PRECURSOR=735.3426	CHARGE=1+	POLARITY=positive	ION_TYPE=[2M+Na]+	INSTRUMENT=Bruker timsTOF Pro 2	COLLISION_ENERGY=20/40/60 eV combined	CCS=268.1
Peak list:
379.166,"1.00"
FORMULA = C17H28N2O4S
PRECURSOR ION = C34H56N4NaO8S2+
